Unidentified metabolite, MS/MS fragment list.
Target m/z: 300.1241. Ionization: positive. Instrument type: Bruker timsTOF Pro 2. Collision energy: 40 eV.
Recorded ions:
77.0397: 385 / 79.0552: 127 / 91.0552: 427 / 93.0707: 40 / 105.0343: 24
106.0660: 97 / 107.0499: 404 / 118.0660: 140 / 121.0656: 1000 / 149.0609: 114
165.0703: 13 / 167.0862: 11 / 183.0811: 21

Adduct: [M+H]+
Formula: C17H17NO4
Smiles: COC(=O)C(NC(=O)COc1ccccc1)c1ccccc1
